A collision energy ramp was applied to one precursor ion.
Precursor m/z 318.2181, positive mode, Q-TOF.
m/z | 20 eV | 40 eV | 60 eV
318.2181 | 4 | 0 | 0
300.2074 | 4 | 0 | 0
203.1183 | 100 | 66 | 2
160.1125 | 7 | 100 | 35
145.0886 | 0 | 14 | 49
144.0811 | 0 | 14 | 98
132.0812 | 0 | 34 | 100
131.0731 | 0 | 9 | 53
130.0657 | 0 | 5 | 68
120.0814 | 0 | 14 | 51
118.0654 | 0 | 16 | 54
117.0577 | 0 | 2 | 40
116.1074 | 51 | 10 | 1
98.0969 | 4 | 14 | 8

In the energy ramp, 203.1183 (C12H15N2O+) starts as the base peak and 132.0812 (C9H10N+) ends as it.
1. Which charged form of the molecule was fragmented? [M+H]+
2. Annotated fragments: 203.1183 C12H15N2O+; 160.1125 C11H14N+; 145.0886 C10H11N+; 144.0811 C10H10N+; 132.0812 C9H10N+; 131.0731 C9H9N+; 130.0657 C9H8N+; 120.0814 C8H10N+
3. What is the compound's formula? C18H27N3O2
4. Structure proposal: CN(CC1(CO)CC1)C(=O)NCC1CCN(C)c2ccccc21
